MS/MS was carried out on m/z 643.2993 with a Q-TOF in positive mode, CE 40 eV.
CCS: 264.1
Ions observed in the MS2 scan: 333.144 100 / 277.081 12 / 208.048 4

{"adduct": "[2M+Na]+", "formula": "C16H18N6O", "precursor_ion": "C32H36N12NaO2+", "fragments": "333.144 C16H18N6NaO+; 277.081 C12H10N6NaO+; 208.048 C10H7N3NaO+", "groups": "amide; benzene ring; pyrazole", "smiles": "CC(C)(C)n1cnc(C(=O)Nc2ccccc2-c2cc[nH]n2)n1"}
